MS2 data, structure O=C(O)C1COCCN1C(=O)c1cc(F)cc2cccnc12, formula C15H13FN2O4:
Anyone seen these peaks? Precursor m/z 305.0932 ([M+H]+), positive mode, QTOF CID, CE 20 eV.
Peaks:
- 86.0609;23 = C4H8NO+
- 174.0355;999 = C10H5FNO+
- 192.0461;241
- 259.0883;323 = C14H12FN2O2+
- 287.0836;49 = C15H12FN2O3+
- 305.0939;435 = C15H14FN2O4+
CCS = 162.6
